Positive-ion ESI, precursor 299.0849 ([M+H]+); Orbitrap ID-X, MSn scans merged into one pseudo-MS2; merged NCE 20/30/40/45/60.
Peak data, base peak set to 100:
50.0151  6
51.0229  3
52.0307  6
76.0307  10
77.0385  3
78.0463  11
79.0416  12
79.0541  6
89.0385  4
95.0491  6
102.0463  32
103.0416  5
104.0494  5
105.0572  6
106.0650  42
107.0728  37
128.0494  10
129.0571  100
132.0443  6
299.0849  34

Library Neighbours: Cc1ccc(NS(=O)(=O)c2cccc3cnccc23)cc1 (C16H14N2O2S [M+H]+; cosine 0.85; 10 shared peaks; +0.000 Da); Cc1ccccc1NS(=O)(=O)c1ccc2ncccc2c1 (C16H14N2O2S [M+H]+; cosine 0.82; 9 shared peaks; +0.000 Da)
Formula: C16H14N2O2S
Smiles: Cc1ccccc1NS(=O)(=O)c1cccc2ncccc12
Name: N-(2-methylphenyl)quinoline-5-sulfonamide
